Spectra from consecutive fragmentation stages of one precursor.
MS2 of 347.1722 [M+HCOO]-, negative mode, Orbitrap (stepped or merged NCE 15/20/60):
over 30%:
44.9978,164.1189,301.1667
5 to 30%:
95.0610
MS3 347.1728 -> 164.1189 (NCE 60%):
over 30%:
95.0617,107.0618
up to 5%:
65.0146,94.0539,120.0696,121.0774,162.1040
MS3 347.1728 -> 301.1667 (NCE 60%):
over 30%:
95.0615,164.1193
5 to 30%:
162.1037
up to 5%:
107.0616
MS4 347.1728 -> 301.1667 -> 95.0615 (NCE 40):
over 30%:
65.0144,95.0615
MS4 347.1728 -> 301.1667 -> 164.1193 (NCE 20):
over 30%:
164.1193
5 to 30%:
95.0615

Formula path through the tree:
C17H23N4O4- -(C8H9NO4)-> C9H14N3-
C17H23N4O4- -(CH2O2)-> C16H21N4O2- -(C11H14N2O2)-> C5H7N2-
C17H23N4O4- -(CH2O2)-> C16H21N4O2- -(C7H7NO2)-> C9H14N3-
{"formula": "C16H22N4O2", "smiles": "Cc1cc(C2CCCN(C(=O)NCCc3ccco3)C2)n[nH]1"}
